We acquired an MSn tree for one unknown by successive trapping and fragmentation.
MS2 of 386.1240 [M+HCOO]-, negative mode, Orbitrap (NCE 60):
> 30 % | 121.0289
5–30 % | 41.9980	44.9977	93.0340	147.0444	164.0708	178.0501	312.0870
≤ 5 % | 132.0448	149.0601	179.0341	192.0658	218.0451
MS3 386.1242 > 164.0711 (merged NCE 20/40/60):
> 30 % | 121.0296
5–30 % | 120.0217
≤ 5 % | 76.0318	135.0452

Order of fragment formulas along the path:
C20H20NO7- -(C11H10O5)-> C9H10NO2-
What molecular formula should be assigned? C19H19NO5
Any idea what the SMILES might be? COC(=O)c1ccc(C(=O)NCC2(O)CCOc3ccccc32)cc1
